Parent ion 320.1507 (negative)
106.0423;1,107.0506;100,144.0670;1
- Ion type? [M-H]-
- From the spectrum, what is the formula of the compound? C17H23NO5
- Can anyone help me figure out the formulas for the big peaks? 107.0506 C7H7O-
- Proposed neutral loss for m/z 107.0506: C10H15NO4
- Enter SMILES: Cc1ccccc1OCCCC(=O)N1CCOC(CC(=O)O)C1
- MS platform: Bruker timsTOF Pro 2
- Energy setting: 40 eV
- CCS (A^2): 190.8
